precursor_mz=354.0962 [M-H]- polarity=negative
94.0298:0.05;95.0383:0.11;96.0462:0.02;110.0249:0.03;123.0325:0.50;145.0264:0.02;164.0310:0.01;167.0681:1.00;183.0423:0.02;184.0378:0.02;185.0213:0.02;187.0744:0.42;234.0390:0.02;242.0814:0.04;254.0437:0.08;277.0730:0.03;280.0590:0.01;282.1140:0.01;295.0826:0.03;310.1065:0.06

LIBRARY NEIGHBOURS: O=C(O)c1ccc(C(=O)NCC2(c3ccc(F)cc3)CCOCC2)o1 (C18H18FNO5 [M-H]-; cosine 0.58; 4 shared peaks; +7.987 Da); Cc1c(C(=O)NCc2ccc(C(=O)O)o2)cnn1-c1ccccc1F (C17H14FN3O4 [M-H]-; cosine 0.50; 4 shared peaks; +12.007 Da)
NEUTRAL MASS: 355.1031
CANDIDATE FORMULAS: C17H16F3NO4 (+0.9 ppm), C11H22Cl2F3N3O2 (-1.8 ppm), C13H23FNO5PS (+4.6 ppm); 87 CHNOPSFCl formulas within 10 ppm
FORMULA: C17H16F3NO4
FRAGMENTS: 187.0744 C10H10F3-; 167.0681 C10H9F2-; 123.0325 C6H5NO2-
GROUPS: carboxylic acid, amide, benzene ring, furan, trifluoromethyl
SMILES: N(CC(C)(C)c1ccc(C(F)(F)F)cc1)C(=O)c1cc(C(=O)O)co1
INSTRUMENT: Bruker timsTOF Pro 2
COLLISION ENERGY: 40 eV
CCS: 195.2
